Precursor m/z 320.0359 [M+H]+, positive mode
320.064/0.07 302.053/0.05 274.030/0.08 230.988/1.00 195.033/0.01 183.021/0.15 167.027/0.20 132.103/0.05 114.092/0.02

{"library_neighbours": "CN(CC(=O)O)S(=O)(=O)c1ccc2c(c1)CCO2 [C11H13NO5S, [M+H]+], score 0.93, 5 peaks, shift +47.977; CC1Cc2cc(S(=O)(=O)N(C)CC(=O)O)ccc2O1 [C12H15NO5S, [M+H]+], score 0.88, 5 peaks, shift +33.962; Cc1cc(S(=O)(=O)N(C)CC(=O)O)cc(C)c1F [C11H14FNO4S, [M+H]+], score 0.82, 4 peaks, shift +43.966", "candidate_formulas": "C9H8F2N5O4P (+1.3 ppm), C12H14ClNO5S (+1.6 ppm), C6H9F4N7S2 (-3.4 ppm), C8H5ClF3N9 (-7.0 ppm); 82 CHNOPSFCl formulas within 10 ppm", "formula": "C12H14ClNO5S", "smiles": "CC1Cc2cc(S(=O)(=O)N(C)CC(=O)O)cc(Cl)c2O1", "instrument": "Bruker timsTOF Pro 2", "collision_energy": "20 eV", "ccs": "168.2"}
